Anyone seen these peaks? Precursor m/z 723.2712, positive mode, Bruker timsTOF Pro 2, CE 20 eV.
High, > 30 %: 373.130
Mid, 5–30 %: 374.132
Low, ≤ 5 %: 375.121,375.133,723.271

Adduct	[2M+Na]+
Formula	C16H22N4O3S
Fragments	373.130 C16H22N4NaO3S+
